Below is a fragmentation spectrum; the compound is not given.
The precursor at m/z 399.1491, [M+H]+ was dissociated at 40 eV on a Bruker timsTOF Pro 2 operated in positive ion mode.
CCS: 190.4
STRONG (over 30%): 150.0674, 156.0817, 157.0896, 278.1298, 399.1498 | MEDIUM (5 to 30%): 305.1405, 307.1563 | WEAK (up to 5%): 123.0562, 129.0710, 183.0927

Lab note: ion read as [M+H]+, so M = 399.1491 - 1.0073 = 398.1418 Da.
10 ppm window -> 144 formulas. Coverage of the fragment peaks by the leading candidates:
C13H22N10OS2 -0.3 ppm, 100%
C18H16F2N8O +0.8 ppm, 100%
C20H22N4O3S +1.4 ppm, 100%
C12H18N10O6 +1.9 ppm, 100%
C15H17F3N8O2 -2.1 ppm, 100%
Same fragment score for C20H22N4O3S and C12H18N10O6; reported formula C20H22N4O3S (error +1.4 ppm, RDBE 12).
With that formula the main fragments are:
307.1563 C18H19N4O+, loss of C2H4O2S
305.1405 C18H17N4O+, loss of C2H6O2S
278.1298 C17H16N3O+, loss of C3H7NO2S
157.0896 C11H11N+, loss of C9H12N3O3S
156.0817 C11H10N+, loss of C9H13N3O3S
150.0674 C7H8N3O+, loss of C13H15NO2S
Answer: 7-(ethanesulfonyl)-3-[(2-methylquinolin-4-yl)methyl]-3H,4H,5H,6H,7H,8H-pyrido[3,4-d]pyrimidin-4-one; C20H22N4O3S; CCS(=O)(=O)N1CCc2c(ncn(Cc3cc(C)nc4ccccc34)c2=O)C1
